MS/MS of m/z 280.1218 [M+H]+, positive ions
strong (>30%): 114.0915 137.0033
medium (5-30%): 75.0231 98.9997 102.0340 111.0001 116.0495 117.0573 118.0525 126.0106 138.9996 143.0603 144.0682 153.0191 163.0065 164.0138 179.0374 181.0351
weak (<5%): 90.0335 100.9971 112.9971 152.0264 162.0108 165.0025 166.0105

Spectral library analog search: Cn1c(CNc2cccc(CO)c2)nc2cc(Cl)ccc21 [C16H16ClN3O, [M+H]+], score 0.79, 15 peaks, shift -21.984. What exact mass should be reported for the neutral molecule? 279.1138. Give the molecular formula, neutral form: C14H18ClN3O. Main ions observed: 179.0374 C9H8ClN2+, 163.0065 C8H4ClN2+, 162.0108 C9H5ClN+, 144.0682 C9H8N2+, 143.0603 C9H7N2+, 116.0495 C8H6N+, 114.0915 C6H12NO+. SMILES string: CC1COCCN1Cc1nc2cc(Cl)ccc2n1C. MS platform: Bruker timsTOF Pro 2. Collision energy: 60 eV. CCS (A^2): 165.8.
